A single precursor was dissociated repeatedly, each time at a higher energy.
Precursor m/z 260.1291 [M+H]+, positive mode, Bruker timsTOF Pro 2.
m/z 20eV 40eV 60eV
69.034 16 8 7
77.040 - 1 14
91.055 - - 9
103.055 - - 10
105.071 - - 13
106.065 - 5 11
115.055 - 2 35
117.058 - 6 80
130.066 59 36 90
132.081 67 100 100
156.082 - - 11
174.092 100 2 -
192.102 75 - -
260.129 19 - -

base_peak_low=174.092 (C11H12NO+); base_peak_high=132.081 (C9H10N+)
Major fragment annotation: 192.102 C11H14NO2+, 174.092 C11H12NO+, 156.082 C11H10N+, 132.081 C9H10N+, 130.066 C9H8N+, 117.058 C8H7N+, 115.055 C9H7+, 106.065 C7H8N+. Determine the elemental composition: C15H17NO3. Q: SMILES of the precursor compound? O=C(O)CC1CCN(C(=O)C2CC2)c2ccccc21.
